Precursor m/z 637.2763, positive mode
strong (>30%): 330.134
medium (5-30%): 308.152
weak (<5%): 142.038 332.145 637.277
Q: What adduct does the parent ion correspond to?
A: [2M+Na]+
Q: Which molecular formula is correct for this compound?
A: C17H17N5O
Q: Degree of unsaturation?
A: 12
Q: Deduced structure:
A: CN1CCN(C(=O)c2nccn3ccnc23)Cc2ccccc21
Q: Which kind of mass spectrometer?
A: Bruker timsTOF Pro 2
Q: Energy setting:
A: stepped 20/40/60 eV
Q: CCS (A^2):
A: 240.7
